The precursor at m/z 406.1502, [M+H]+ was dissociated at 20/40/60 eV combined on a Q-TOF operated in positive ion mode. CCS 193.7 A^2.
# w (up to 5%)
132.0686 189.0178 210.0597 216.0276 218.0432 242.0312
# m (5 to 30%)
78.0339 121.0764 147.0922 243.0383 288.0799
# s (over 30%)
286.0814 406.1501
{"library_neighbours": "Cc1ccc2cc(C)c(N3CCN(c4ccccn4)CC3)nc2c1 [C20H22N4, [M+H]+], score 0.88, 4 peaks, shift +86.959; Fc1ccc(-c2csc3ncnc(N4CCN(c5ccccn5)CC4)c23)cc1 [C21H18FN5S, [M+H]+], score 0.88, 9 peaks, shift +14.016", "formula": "C22H20FN5S", "smiles": "Cc1sc2ncnc(N3CCN(c4ccccn4)CC3)c2c1-c1ccc(F)cc1"}
